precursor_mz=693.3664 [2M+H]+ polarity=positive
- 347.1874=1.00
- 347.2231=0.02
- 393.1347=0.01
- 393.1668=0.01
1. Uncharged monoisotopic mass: 346.1794
2. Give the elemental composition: C21H22N4O
3. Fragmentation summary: 347.1874 C21H23N4O+
4. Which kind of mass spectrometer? Bruker timsTOF Pro 2
5. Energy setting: 20 eV
6. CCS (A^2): 260.5
